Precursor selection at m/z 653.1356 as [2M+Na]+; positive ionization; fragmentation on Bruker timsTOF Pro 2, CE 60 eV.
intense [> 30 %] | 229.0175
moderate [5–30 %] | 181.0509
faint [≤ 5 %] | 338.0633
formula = C17H14FNO2S
smiles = O=S(Cc1cccc(F)c1)Cc1cc(-c2ccccc2)on1
